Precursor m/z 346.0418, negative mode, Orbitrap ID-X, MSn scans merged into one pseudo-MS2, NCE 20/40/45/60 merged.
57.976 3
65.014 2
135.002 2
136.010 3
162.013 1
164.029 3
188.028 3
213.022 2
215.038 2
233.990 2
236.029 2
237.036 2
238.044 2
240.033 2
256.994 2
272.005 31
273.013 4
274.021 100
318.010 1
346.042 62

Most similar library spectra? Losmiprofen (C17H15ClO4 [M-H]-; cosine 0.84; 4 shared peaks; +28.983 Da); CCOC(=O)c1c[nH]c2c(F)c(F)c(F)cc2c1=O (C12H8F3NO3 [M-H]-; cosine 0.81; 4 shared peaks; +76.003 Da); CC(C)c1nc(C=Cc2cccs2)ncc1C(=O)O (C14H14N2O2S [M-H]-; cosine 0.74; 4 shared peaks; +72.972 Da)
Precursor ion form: [M-H]-
Neutral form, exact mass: 347.0495
Candidate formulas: C16H14ClN3O2S (-1.3 ppm), C13H12ClF2N3O4 (+1.8 ppm), C8H13Cl2F2N7O2 (+4.3 ppm), C19H7F2N3O2 (-4.5 ppm), C13H15ClFN3O3S (-4.6 ppm); 53 CHNOPSFCl formulas within 5 ppm
Give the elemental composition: C16H14ClN3O2S
Note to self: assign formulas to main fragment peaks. 274.021 C13H9ClN3S-, 272.005 C13H7ClN3S-
Write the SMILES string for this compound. CCOC(=O)c1sc2ncnc(Nc3ccc(Cl)cc3)c2c1C
